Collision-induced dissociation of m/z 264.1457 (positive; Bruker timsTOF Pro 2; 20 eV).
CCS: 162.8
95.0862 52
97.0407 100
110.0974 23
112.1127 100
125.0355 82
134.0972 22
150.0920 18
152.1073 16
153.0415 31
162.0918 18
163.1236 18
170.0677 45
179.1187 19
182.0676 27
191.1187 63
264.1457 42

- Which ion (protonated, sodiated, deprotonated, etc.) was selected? [M+H]+
- Possible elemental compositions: C12H17N5O2 (+0.8 ppm), C12H25NOS2 (+2.5 ppm), C9H18FN5O3 (-3.6 ppm), C7H18ClN9 (+4.0 ppm); 8 CHNOPSFCl formulas within 10 ppm
- Empirical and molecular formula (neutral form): C12H17N5O2
- Major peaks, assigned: 182.0676 C6H8N5O2+, 170.0677 C5H8N5O2+, 153.0415 C5H5N4O2+, 112.1127 C7H14N+, 110.0974 C7H12N+, 95.0862 C7H11+
- Identify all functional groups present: amide
- Predicted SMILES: NC(=O)Cn1cc(C(=O)NCC2(C3CC3)CC2)nn1
- Molecule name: N-({[1,1'-bi(cyclopropane)]-1-yl}methyl)-1-(carbamoylmethyl)-1H-1,2,3-triazole-4-carboxamide
